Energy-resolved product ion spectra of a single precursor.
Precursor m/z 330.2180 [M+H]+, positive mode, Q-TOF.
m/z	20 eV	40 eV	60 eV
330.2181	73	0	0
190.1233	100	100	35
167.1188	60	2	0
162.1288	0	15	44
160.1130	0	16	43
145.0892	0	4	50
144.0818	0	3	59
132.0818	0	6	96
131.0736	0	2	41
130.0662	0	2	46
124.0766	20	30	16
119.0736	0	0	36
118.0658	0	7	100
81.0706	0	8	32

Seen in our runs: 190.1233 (C12H16NO+) tops the low-energy scan, 118.0658 (C8H8N+) tops the high-energy scan.
Dominant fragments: 190.1233 C12H16NO+, 167.1188 C9H15N2O+, 162.1288 C11H16N+, 160.1130 C11H14N+, 145.0892 C10H11N+, 144.0818 C10H10N+, 132.0818 C9H10N+, 131.0736 C9H9N+
Which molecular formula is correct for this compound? C19H27N3O2
Best-matching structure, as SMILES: CC(NC(=O)N1CCCC2CC21)c1ccccc1N1CCOCC1
